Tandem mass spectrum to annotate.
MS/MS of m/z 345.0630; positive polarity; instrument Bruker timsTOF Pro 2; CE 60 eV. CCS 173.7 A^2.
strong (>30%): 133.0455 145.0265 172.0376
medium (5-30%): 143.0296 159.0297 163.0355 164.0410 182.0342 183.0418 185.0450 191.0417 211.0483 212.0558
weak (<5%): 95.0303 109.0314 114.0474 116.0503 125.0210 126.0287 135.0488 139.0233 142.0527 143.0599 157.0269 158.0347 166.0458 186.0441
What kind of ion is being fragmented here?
[M+H]+
Which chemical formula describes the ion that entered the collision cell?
C13H12F3N4O2S+
Main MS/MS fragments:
211.0483 C10H6F3N2+, 191.0417 C10H5F2N2+, 145.0265 C7H4F3+
Fragment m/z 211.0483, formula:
C10H6F3N2+
What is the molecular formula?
C13H11F3N4O2S
Translate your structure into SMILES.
CN(CC#N)S(=O)(=O)c1cnn(-c2cccc(C(F)(F)F)c2)c1
